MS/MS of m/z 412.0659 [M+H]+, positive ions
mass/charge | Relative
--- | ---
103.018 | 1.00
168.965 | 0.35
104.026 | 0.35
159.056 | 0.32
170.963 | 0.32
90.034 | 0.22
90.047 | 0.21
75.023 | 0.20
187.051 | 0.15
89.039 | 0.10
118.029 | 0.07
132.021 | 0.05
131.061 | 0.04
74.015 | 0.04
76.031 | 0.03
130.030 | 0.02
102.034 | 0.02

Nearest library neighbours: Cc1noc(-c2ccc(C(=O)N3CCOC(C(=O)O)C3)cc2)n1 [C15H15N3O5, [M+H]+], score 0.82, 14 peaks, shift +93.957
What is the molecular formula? C20H18BrN3O2
Main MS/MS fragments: 168.965 C7H6Br+; 159.056 C9H7N2O+; 103.018 C7H3O+
What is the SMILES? Cc1noc(-c2ccc(C(=O)N(Cc3cccc(Br)c3)C3CC3)cc2)n1
Instrument: Bruker timsTOF Pro 2
Collision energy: 60 eV
Collision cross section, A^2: 195.9
